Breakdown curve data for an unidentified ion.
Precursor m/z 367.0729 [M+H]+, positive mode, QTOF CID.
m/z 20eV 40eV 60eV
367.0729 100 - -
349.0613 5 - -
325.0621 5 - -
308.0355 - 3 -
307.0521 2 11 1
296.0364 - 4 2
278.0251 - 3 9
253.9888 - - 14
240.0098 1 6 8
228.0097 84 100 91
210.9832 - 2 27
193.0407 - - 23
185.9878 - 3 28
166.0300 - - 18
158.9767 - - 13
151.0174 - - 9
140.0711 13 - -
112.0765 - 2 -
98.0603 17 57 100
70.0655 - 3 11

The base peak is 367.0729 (C16H17Cl2N4O2+) when the collision energy is low and 98.0603 (C5H8NO+) when it is high.
Fragments: 307.0521 C14H13Cl2N4+, 253.9888 C10H6Cl2N3O+, 228.0097 C9H8Cl2N3+, 210.9832 C9H5Cl2N2+, 140.0711 C7H10NO2+, 98.0603 C5H8NO+, 70.0655 C4H8N+
Formula: C16H16Cl2N4O2
Smiles: Clc1cc(Cl)cc(-c2cc(NC(=O)C3CCN(C(C)=O)C3)n[nH]2)c1
